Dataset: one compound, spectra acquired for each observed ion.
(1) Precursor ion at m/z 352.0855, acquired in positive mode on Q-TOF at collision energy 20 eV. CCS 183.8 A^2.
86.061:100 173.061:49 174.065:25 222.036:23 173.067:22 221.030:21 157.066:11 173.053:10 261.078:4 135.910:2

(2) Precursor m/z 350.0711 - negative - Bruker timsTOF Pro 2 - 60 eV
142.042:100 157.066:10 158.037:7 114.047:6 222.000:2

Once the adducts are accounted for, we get 351.0782 from 352.0855 as [M+H]+, 351.0784 from 350.0711 as [M-H]-.
Give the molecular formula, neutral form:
C16H17NO6S
Which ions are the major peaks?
from the [M+H]+ precursor, 157.066 C11H9O+, 86.061 C4H8NO+
SMILES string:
COc1ccc(S(=O)(=O)N2CCOCC2C(=O)O)c2ccccc12
Identify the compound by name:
4-[(4-methoxynaphthalen-1-yl)sulfonyl]morpholine-3-carboxylic acid
